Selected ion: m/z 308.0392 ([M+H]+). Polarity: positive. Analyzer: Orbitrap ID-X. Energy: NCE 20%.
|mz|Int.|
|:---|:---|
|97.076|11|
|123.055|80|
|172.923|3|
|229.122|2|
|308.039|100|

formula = C13H14BrN3O
precursor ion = C13H15BrN3O+
fragments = 123.055 C6H7N2O+, 97.076 C5H9N2+
smiles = Brc1ccc(NC(=O)c2cnn(CC)c2)cc1C
